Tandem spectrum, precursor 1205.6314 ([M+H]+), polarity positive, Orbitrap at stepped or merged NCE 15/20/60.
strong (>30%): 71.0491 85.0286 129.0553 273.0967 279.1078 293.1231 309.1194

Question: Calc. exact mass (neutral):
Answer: 1204.6241
Question: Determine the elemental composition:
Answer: C59H96O25
Question: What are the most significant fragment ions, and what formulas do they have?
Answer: 309.1194 C12H21O9+; 293.1231 C12H21O8+; 129.0553 C6H9O3+
Question: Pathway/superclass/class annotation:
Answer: Terpenoids / Triterpenoids
Question: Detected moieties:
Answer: ester, alcohol, glycoside
Question: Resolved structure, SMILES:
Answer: CC1OC(OC2C(CO)OC(OCC3OC(OC(=O)C45CCC(C)(C)CC4C4=CCC6C7(C)CCC(OC8OCC(O)C(O)C8OC8OC(C)C(O)C(O)C8O)C(C)(C)C7CCC6(C)C4(C)CC5)C(O)C(O)C3O)C(O)C2O)C(O)C(O)C1O
Question: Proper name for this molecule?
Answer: Hederasaponin B
Question: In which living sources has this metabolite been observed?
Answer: Hedera helix, Eleutherococcus senticosus, Anemone flaccida, Pulsatilla cernua, among others
